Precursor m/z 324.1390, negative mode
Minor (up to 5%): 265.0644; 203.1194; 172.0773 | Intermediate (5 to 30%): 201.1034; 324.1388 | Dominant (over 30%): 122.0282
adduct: [M-H]-
candidate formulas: C15H23N3O3S (+0.8 ppm), C13H25F2N3S2 (+1.5 ppm), C14H28ClNO3S (-4.8 ppm); 36 CHNOPSFCl formulas within 10 ppm
formula: C15H23N3O3S
smiles: CC(C)NS(=O)(=O)N1CCCNC(=O)C1Cc1ccccc1
instrument: Bruker timsTOF Pro 2
collision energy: 20 eV
ccs: 172.7
